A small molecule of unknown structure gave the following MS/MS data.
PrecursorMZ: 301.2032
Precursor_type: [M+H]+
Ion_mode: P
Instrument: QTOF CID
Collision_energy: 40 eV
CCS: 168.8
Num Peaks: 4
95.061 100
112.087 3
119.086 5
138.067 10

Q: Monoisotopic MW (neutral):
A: 300.1950
Q: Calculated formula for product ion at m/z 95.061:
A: C5H7N2+
Q: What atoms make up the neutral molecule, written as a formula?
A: C17H24N4O
Q: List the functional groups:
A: urea, benzene ring, imidazole
Q: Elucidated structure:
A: n1(C)ccnc1CNC(=O)NC(C)Cc1cc(C)cc(C)c1
Q: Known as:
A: 1-[1-(3,5-dimethylphenyl)propan-2-yl]-3-[(1-methyl-1H-imidazol-2-yl)methyl]urea
